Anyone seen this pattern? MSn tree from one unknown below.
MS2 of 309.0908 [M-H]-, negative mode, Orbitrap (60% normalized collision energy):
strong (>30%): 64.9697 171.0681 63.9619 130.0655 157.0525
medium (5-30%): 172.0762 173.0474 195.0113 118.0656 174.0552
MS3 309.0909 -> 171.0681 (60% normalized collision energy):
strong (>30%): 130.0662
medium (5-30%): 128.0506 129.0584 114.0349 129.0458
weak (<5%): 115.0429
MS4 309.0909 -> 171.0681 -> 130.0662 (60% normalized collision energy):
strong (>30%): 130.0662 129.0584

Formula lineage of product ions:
C14H17N2O4S- -(C3H8NO3S)-> C11H9NO- -(C2HO)-> C9H8N-
Question: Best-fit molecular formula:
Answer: C14H18N2O4S
Question: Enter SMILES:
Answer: c1cc(S(=O)(=O)NCCOC)ccc1-c1c(C)noc1C
Question: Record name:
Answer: 4-(3,5-DIMETHYL-1,2-OXAZOL-4-YL)-N-(2-METHOXYETHYL)BENZENE-1-SULFONAMIDE
